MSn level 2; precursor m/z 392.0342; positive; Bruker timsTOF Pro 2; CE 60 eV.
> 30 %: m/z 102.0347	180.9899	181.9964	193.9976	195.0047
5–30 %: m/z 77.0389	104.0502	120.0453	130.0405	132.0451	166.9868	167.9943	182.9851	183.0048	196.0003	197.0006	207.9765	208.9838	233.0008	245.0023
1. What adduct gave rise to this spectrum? [M+H]+
2. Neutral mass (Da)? 391.0261
3. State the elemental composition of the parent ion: C17H12F2N3O2S2+
4. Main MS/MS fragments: 245.0023 C9H7F2N2S2+, 233.0008 C8H7F2N2S2+, 208.9838 C8H5N2OS2+, 207.9765 C8H4N2OS2+, 195.0047 C8H7N2S2+, 183.0048 C7H7N2S2+, 77.0389 C6H5+
5. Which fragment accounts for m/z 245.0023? C9H7F2N2S2+
6. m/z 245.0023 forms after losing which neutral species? C8H5NO2
7. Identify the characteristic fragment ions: 77.0389 = phenyl
8. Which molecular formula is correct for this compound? C17H11F2N3O2S2
9. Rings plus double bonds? 13
10. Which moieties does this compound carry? amide, nitrile, thioether, benzene ring, thiazole
11. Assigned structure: N#Cc1ccccc1OCC(=O)Nc1nc2ccc(SC(F)F)cc2s1
